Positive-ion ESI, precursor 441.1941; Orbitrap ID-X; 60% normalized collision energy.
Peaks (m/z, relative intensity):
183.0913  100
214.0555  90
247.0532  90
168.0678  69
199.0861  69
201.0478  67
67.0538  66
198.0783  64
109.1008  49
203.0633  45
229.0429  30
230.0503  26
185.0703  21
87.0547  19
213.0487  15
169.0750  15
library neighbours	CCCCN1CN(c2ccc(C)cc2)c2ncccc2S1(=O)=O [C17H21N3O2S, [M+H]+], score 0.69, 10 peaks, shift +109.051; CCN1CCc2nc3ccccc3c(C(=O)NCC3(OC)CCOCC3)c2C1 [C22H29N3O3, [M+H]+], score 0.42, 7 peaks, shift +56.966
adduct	[M+H]+
candidate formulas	C14H28N6O10 (+0.3 ppm), C17H30ClF5N2O3 (+0.7 ppm), C13H29ClF4N8S (+1.7 ppm), C23H28N4O3S (-3.2 ppm); 88 CHNOPSFCl formulas within 5 ppm
formula	C23H28N4O3S
rdbe	12
groups	amide, aniline nitrogen, sulfonamide, benzene ring, pyridine
smiles	Cc1ccc(N2CN(CC(=O)NCCC3=CCCCC3)S(=O)(=O)c3cccnc32)cc1
